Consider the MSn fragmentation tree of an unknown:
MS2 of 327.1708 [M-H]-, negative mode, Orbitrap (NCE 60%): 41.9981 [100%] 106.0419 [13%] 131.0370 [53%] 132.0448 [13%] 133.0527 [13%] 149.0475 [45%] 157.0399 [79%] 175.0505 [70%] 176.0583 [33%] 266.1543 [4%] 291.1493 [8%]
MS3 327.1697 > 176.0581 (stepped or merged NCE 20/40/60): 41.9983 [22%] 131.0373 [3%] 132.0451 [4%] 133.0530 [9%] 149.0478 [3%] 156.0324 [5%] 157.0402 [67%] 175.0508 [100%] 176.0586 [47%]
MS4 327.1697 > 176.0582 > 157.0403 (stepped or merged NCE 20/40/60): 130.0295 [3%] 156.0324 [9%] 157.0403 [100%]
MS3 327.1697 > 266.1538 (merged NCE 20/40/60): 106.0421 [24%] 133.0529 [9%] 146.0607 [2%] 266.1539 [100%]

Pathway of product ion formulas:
C19H23N2O3- -(C10H15O)-> C9H8N2O2- -(H3O)-> C9H5N2O-
C19H23N2O3- -(CH3NO2)-> C18H20NO-
Best-fit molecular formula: C19H24N2O3. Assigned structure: CC(CCc1ccccc1)NCC(O)c1ccc(O)c(C(N)=O)c1. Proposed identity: labetalol.
